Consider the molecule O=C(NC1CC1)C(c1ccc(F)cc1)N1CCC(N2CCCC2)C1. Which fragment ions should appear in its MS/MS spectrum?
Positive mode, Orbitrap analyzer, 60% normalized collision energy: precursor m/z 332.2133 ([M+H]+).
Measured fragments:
70.0648 (20%); 84.0805 (33%); 96.0805 (41%); 109.0445 (100%); 110.0962 (11%); 112.0992 (82%);
121.0445 (50%); 124.0554 (18%); 124.1118 (12%); 145.0645 (15%); 146.0524 (11%); 147.0602 (61%);
149.0759 (11%); 155.0601 (9%); 164.0868 (54%); 176.0869 (53%)
